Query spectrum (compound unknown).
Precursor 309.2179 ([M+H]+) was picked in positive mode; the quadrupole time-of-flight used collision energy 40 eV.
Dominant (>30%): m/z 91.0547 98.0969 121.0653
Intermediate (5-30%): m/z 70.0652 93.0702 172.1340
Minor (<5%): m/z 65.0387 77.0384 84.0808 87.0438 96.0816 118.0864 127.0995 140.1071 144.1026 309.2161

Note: [M+H]+ assumed; M = 309.2179 - 1.0073 = 308.2106 Da.
Candidates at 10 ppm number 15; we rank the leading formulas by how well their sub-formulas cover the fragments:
C17H28N2O3 +2.0 ppm, 100%
C15H25FN6 -6.0 ppm, 69%
C11H29N6O2P +5.4 ppm, 42%
C10H25FN8O2 +7.1 ppm, 42%
m/z 172.1340 fits C17H28N2O3 (as C9H18NO2+) and rules out C15H25FN6.
Most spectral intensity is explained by C17H28N2O3; it sits at +2.0 ppm with RDBE 5.
MS2 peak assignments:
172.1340 C9H18NO2+, loss of C8H11NO
121.0653 C8H9O+, loss of C9H20N2O2
98.0969 C6H12N+, loss of C11H17NO3
93.0702 C7H9+, loss of C10H20N2O3
91.0547 C7H7+, loss of C10H22N2O3; benzyl/tropylium
84.0808 C5H10N+, loss of C12H19NO3; tetrahydropyridinium (piperidine type)
70.0652 C4H8N+, loss of C13H21NO3
It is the C17H28N2O3 compound drawn as COCC(O)CN1CCC(NCc2ccccc2OC)CC1.
